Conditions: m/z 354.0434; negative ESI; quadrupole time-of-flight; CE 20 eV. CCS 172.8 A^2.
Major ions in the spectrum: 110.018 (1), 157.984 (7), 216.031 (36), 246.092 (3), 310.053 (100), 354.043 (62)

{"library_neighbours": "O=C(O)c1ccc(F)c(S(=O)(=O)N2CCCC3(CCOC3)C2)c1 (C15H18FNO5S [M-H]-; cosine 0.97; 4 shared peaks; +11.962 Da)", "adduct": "[M-H]-", "formula": "C13H13F4NO4S", "smiles": "O=C(O)c1ccc(F)c(S(=O)(=O)N2CCCC(C(F)(F)F)C2)c1"}
